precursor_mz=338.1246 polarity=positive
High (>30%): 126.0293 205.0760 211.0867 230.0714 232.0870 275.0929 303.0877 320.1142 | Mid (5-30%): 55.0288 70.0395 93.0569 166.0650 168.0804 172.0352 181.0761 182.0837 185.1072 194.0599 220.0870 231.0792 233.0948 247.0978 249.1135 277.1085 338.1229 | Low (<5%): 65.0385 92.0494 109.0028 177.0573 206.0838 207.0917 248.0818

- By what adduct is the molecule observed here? [M+H]+
- Molecule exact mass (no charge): 337.1175
- Candidate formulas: C13H20FNO8 (+0.1 ppm), C17H15N5O3 (-0.5 ppm), C11H21Cl2N7O (-3.4 ppm), C13H24Cl2F3NO (-4.1 ppm), C12H23F4NOS2 (+4.8 ppm); 29 CHNOPSFCl formulas within 5 ppm
- Deduce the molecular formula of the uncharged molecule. C17H15N5O3
- Structural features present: amide; aniline nitrogen; benzene ring; pyrimidine
- Output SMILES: Nc1c(C(=O)Nc2ccccc2Nc2ccccc2)[nH]c(=O)[nH]c1=O
- Name: 5-amino-2,6-dioxo-N-[2-(phenylamino)phenyl]-1,2,3,6-tetrahydropyrimidine-4-carboxamide
- Which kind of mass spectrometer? Orbitrap ID-X, MSn scans merged into one pseudo-MS2
- Energy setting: NCE 15/20/40/60 merged
